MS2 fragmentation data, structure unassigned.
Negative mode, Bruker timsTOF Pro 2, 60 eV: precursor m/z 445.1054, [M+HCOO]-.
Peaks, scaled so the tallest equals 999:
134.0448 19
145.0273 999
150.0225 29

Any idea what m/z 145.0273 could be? C7H4F3-. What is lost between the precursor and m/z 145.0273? C12H16N2O5S. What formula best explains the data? C18H19F3N2O3S. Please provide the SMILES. O=S(=O)(c1cccc(NCc2ccccc2C(F)(F)F)c1)N1CCOCC1.
